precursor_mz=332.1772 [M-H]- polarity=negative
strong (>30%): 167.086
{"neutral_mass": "333.1841", "candidate_formulas": "C21H23N3O (+1.1 ppm), C8H22F3N9O2 (-1.1 ppm), C20H28ClNO (-4.4 ppm); 14 CHNOPSFCl formulas within 5 ppm", "formula": "C21H23N3O", "groups": "amide, benzene ring, pyrazole", "smiles": "Cc1cc(NC(=O)C(c2ccccc2)c2ccccc2)n(C(C)C)n1", "instrument": "Orbitrap ID-X", "collision_energy": "NCE 30"}
